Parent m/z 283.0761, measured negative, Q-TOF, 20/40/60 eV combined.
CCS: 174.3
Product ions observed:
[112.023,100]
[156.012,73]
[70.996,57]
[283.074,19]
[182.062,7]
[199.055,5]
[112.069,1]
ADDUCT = [M-H]-
FORMULA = C12H16N2O4S
GROUPS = carboxylic acid, amide, morpholine, thiazole
SMILES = Cc1nc(C)c(C(=O)N2CCOC(CC(=O)O)C2)s1
